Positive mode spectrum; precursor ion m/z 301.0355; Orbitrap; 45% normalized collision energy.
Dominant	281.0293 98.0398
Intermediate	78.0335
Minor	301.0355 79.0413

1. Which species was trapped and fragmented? [M+H]+
2. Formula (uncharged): C13H8ClF3N2O
3. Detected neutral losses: FH (hydrogen fluoride) to 281.0293
4. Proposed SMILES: O=C(Nc1cc(Cl)ccc1C(F)(F)F)c1ccncc1
